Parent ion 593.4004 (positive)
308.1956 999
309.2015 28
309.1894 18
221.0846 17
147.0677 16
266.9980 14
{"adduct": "[2M+Na]+", "formula": "C14H27N3O3", "instrument": "Bruker timsTOF Pro 2", "collision_energy": "40 eV", "ccs": "223.5"}
